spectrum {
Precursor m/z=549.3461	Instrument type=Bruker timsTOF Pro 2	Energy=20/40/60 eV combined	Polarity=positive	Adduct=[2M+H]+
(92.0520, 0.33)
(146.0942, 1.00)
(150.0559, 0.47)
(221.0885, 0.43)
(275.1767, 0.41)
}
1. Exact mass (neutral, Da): 274.1681
2. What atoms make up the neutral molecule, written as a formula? C16H22N2O2
3. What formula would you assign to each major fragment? 275.1767 C16H23N2O2+; 150.0559 C8H8NO2+
4. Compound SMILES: C1(C2N(C(=O)c3ncc(C)cc3OC)CC2(C)C)CC1
